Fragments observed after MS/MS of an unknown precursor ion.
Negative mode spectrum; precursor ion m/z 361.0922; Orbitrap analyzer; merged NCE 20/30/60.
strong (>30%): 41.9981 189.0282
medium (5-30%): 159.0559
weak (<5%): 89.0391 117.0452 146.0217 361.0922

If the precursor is [M-H]-, then M = 361.0922 + 1.0073 = 362.0995 Da.
formula_candidates=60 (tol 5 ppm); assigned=C17H13F3N4O2; error=+1.1 ppm; rdbe=12
Which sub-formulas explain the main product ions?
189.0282 C7H4F3N2O-, loss of C10H8N2O
159.0559 C9H7N2O-, loss of C8H5F3N2O
146.0217 C6H3F3N-, loss of C11H9N3O2
117.0452 C7H5N2-, loss of C10H7F3N2O2
41.9981 CNO-, loss of C16H12F3N3O; cyanate
All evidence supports C17H13F3N4O2 with the connectivity O=C(NCCc1nnc(-c2ccccc2)o1)c1ccnc(C(F)(F)F)c1.
